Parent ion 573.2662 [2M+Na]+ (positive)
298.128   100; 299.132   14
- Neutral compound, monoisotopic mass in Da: 275.1382
- What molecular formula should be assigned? C13H17N5O2
- Instrument: Bruker timsTOF Pro 2
- Energy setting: stepped 20/40/60 eV
- CCS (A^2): 232.0
